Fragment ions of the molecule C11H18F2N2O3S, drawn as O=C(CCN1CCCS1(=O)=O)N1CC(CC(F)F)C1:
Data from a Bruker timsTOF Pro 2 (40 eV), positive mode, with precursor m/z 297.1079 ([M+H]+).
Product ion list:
mz,intensity,formula
134.0276,100,C4H8NO2S+
122.0780,38,C5H10F2N+
176.0888,7,C8H12F2NO+
136.0242,7,
70.0652,6,C4H8N+
102.0718,4,C5H9FN+
105.0515,4,C5H7F2+
85.0449,4,C5H6F+
CCS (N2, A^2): 162.1
